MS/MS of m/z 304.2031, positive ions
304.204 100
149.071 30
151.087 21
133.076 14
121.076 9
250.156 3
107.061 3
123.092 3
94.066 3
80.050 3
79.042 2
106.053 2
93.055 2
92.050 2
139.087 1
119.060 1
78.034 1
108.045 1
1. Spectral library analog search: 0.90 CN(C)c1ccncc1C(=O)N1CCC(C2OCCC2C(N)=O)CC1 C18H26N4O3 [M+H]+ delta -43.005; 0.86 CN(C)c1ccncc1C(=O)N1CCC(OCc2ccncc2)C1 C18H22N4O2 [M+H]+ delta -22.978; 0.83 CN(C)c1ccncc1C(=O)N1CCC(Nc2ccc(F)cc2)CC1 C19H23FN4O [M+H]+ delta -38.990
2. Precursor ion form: [M+H]+
3. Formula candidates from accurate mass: C10H25N9S (+1.5 ppm), C15H30NO3P (-1.7 ppm), C17H25N3O2 (+3.8 ppm), C14H29N3O2S (-7.3 ppm); 12 CHNOPSFCl formulas within 10 ppm
4. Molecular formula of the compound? C17H25N3O2
5. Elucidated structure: CN(C)c1ccncc1C(=O)N1CCCC(OCC2CC2)C1
6. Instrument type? Bruker timsTOF Pro 2
7. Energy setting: 20/40/60 eV combined
